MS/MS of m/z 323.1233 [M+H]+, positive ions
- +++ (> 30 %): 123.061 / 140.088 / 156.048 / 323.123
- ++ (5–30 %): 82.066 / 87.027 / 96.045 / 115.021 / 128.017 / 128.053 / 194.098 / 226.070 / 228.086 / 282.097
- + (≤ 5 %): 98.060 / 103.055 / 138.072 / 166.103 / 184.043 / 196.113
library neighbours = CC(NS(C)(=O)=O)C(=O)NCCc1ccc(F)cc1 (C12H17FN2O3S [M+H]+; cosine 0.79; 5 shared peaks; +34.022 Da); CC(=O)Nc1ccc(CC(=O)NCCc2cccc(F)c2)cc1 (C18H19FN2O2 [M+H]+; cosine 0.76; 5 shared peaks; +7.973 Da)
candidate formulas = C11H22F4N2S2 (-0.1 ppm), C16H19FN2O2S (+2.8 ppm), C13H17F3N2O4 (+6.2 ppm); 62 CHNOPSFCl formulas within 10 ppm
formula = C16H19FN2O2S
smiles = Cc1cc(CSC(C)C(=O)NCCc2ccc(F)cc2)on1
instrument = Bruker timsTOF Pro 2
collision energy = 20 eV
ccs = 170.3
